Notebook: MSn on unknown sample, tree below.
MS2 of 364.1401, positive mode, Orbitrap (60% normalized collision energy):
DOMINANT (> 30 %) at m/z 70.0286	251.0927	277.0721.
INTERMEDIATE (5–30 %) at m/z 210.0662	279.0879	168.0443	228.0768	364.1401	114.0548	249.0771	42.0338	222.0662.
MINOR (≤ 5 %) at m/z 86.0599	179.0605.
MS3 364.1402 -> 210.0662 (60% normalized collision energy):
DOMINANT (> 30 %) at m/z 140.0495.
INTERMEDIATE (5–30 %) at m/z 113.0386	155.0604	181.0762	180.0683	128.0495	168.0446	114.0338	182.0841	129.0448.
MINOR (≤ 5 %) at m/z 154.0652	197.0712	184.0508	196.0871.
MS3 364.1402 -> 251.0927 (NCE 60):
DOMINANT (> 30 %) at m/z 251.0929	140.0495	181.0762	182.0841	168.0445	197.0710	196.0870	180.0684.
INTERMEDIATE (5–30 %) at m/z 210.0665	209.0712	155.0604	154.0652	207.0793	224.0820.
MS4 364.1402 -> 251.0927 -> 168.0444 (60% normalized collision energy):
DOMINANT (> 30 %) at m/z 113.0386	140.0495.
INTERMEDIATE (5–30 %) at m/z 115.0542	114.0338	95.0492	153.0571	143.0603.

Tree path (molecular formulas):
C19H18N5O3+ -(C7H10N2O2)-> C12H8N3O+
C19H18N5O3+ -(C5H7NO2)-> C14H11N4O+
{"adduct": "[M+H]+", "formula": "C19H17N5O3", "name": "Serabelisib", "smiles": "Nc1nc2cc(-c3ccc4ncc(C(=O)N5CCOCC5)n4c3)ccc2o1"}
